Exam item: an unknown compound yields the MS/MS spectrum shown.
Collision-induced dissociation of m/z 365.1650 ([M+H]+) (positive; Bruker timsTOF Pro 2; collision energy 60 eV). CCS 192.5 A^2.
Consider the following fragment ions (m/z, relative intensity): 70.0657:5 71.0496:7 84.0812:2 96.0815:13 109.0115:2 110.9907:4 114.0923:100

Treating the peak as [M+H]+ leaves a neutral of 365.1650 - 1.0073 = 364.1577 Da.
formula_candidates=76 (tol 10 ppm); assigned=C17H24N4O3S; error=+2.2 ppm; rdbe=8
Main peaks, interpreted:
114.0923 C6H12NO+, loss of C11H13N3O2S
96.0815 C6H10N+, loss of C11H15N3O3S
71.0496 C4H7O+, loss of C13H18N4O2S
70.0657 C4H8N+, loss of C13H17N3O3S
Product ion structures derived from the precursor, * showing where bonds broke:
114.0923 *CN1CCC(O)CC1
96.0815 *CN1CCC(*)CC1
70.0657 *CN(*)CCC
The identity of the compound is CCCN(Cc1nnc(-c2cccs2)o1)C(=O)CN1CCC(O)CC1, formula C17H24N4O3S.
